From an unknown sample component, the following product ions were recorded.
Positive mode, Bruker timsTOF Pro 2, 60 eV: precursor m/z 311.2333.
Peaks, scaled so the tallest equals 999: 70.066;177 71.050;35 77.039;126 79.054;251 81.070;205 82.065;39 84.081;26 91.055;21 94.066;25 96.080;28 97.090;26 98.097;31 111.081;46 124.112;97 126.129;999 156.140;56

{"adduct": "[M+H]+", "neutral_mass": "310.2256", "precursor_ion": "C17H31N2O3+", "fragments": "126.129 C8H16N+; 81.070 C6H9+; 79.054 C6H7+; 77.039 C6H5+; 70.066 C4H8N+", "formula": "C17H30N2O3", "rdbe": "4", "groups": "carboxylic acid; amide; tertiary amine; piperidine", "smiles": "CC(NC(=O)C1(C(=O)O)CCCCCC1)C1CCN(C)CC1"}
